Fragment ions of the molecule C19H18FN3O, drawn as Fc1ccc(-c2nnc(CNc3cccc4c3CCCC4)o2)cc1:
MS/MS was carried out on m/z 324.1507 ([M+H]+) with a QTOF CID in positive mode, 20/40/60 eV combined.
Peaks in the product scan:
165.047 0.094 C8H6FN2O+
160.113 1.000
145.089 0.282
144.082 0.155
133.102 0.046
131.075 0.033
130.066 0.098
118.066 0.060
95.030 0.023 C6H4F+
CCS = 183.8
